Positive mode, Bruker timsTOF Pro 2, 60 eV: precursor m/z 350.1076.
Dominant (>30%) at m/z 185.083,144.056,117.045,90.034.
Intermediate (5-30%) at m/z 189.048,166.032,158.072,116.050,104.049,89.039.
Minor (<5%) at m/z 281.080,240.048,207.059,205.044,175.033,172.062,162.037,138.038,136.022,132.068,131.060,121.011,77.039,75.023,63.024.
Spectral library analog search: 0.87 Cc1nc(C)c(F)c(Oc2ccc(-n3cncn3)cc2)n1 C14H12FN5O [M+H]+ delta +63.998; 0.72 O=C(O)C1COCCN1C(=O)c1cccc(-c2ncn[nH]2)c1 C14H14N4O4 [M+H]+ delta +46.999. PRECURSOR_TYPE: [M+H]+. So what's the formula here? C18H15N5OS. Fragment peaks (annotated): 189.048 C10H9N2S+, 175.033 C9H7N2S+, 144.056 C8H6N3+, 77.039 C6H5+, 63.024 C5H3+. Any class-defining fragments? 77.039 = phenyl. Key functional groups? benzene ring, thiophene, pyrimidine. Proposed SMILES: Cc1nc(Oc2ccc(-n3cncn3)cc2)c2c3c(sc2n1)CCC3.
